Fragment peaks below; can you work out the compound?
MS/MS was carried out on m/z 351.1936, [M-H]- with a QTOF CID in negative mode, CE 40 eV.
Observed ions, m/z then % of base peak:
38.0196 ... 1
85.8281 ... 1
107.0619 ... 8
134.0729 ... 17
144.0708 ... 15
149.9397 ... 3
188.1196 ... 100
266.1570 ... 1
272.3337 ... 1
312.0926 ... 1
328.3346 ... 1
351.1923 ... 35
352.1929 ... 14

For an [M-H]- ion, the uncharged species has mass 351.1936 + 1.0073 = 352.2009 Da.
Elemental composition C19H24N6O (-0.8 ppm, RDBE 11), picked from 35 formulas within 10 ppm.
Proposed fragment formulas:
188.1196 C11H14N3-, loss of C8H9N3O
144.0708 C9H8N2-, loss of C10H15N4O
134.0729 C7H8N3-, loss of C12H15N3O
107.0619 C6H7N2-, loss of C13H16N4O
So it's Cc1cc(C(=O)N2CC(c3nc(C4CC4)n[nH]3)C(C3CC3)C2)c(C)nn1, which fits C19H24N6O.
